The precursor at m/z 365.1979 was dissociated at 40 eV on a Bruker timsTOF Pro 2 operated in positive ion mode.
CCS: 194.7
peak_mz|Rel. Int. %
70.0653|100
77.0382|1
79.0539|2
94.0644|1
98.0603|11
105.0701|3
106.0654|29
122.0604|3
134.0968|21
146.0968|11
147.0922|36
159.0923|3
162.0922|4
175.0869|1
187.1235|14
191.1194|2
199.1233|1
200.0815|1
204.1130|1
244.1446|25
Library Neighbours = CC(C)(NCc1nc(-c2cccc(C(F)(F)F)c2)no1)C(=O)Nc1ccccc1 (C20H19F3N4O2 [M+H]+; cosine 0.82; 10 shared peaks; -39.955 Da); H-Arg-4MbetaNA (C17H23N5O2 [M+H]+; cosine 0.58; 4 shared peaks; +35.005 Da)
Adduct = [M+H]+
Neutral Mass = 364.1899
Formula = C21H24N4O2
Groups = amide, secondary amine, benzene ring
Smiles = c1ccccc1NC(=O)C(C)(C)NCc1nc(-c2ccc(CC)cc2)no1
